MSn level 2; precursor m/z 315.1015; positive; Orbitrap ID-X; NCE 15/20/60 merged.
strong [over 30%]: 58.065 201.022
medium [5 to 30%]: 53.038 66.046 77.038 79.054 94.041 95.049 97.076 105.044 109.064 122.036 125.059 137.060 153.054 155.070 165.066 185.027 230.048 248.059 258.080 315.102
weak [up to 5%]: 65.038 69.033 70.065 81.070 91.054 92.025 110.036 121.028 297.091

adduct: [M+H]+
formula: C13H18N2O5S
fragments: 230.048 C9H12NO4S+, 201.022 C8H9O4S+, 95.049 C6H7O+, 79.054 C6H7+, 58.065 C3H8N+
diagnostic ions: 77.038 = phenyl
name: N-cyclopropyl-2-{[(3,4-dimethoxyphenyl)sulfonyl]amino}acetamide
smiles: COc1ccc(S(=O)(=O)NCC(=O)NC2CC2)cc1OC
